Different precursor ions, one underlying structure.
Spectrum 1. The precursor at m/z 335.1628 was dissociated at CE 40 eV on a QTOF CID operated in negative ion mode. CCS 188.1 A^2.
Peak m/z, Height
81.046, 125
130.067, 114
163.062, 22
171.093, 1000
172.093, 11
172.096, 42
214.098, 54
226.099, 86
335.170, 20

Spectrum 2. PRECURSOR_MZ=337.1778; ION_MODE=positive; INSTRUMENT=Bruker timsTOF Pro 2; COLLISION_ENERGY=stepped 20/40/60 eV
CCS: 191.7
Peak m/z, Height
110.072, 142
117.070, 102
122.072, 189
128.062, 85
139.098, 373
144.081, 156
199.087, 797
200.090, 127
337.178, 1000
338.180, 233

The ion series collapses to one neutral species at 336.1701 from 335.1628 as [M-H]-, 336.1705 from 337.1778 as [M+H]+.
Suggest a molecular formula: C18H20N6O. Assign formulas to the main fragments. from the [M-H]- precursor, 226.099 C13H12N3O-, 214.098 C12H12N3O-, 171.093 C11H11N2-. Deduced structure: Cc1ccc(-c2cc(C(=O)NCc3nncn3C3CC3)n[nH]2)c(C)c1.
